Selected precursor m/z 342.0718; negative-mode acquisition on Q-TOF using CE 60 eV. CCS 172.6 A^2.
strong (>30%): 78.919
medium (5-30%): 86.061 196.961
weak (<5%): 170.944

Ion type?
[M-H]-
Based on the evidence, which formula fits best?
C15H22BrNO3
Main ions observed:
196.961 C8H6BrO-; 86.061 C4H8NO-; 78.919 Br-
Indicative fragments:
78.919 = bromide
State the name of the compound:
N-{1-[4-bromo-2-(3-hydroxypropoxy)phenyl]ethyl}-2-methylpropanamide
Translate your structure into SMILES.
Brc1ccc(C(C)NC(=O)C(C)C)c(OCCCO)c1
